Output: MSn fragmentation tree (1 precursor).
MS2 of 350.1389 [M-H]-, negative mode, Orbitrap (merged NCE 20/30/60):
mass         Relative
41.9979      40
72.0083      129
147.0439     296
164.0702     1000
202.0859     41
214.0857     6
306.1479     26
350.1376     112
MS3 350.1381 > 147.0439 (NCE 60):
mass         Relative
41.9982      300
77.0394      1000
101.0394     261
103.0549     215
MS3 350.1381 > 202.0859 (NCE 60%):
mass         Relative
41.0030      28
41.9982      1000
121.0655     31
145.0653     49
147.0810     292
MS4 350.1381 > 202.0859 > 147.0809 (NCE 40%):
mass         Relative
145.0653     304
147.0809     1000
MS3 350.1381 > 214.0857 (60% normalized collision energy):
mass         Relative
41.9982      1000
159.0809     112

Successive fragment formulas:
C21H20NO4- -(C9H8O2)-> C12H12NO2- -(C2HNO)-> C10H11O-
C21H20NO4- -(C8H8O2)-> C13H12NO2-
formula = C21H21NO4
smiles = c1(CC(NC(=O)Cc2coc3cc(C)c(C)cc23)C(=O)O)ccccc1
